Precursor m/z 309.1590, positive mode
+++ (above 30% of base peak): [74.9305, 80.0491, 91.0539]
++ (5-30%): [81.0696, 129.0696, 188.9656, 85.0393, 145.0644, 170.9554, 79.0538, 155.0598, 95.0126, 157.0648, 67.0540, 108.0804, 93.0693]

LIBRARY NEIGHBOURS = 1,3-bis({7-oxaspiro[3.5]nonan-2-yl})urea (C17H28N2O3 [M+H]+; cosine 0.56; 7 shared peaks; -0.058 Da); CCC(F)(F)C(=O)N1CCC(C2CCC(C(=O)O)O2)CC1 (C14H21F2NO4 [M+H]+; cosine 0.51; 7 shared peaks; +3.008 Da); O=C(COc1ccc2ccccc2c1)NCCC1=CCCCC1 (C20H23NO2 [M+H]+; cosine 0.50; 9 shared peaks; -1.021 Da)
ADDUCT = [M+H]+
NEUTRAL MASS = 308.1525
CANDIDATE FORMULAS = C14H20F4N2O (+1.8 ppm), C19H20N2O2 (-2.4 ppm), C12H17FN8O (+2.6 ppm), C11H22ClFN6O (-3.4 ppm), C12H25FN4S2 (+4.1 ppm); 13 CHNOPSFCl formulas within 5 ppm
FORMULA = C19H20N2O2
FRAGMENTS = 157.0648 C11H9O+; 145.0644 C10H9O+; 129.0696 C10H9+; 91.0539 C7H7+; 85.0393 C3H5N2O+; 81.0696 C6H9+; 80.0491 C5H6N+; 79.0538 C6H7+
SMILES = O=C(COc1ccc2ccccc2c1)NN=CC1CC=CCC1
INSTRUMENT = Orbitrap ID-X
COLLISION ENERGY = 60% (normalized)
